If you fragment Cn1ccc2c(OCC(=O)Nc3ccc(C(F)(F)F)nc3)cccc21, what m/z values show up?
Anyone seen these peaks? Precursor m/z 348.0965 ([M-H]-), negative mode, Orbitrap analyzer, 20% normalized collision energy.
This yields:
146.0606(7) [C9H8NO-] 162.0165(58) 290.0905(35) [C15H11F3N3-] 348.0958(100) [C17H13F3N3O2-]
